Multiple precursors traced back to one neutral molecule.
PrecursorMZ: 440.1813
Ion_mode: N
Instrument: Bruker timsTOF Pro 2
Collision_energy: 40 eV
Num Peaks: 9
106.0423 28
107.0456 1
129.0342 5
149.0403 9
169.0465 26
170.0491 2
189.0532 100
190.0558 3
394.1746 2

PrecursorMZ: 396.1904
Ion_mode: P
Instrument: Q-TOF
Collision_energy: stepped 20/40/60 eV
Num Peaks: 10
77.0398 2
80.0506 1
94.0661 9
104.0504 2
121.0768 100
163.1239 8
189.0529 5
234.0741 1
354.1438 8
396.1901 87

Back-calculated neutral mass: 395.1831 from 440.1813 as [M+HCOO]-; 395.1831 from 396.1904 as [M+H]+.
Provide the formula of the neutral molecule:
C20H24F3N3O2
Identify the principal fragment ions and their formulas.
from the [M+HCOO]- precursor, 189.0532 C9H8F3O-, 169.0465 C9H7F2O-, 149.0403 C9H6FO-, 129.0342 C9H5O-
In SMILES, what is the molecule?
CC(C)n1ncc2c1C(NC(=O)Cc1cccc(OCC(F)(F)F)c1)CCC2
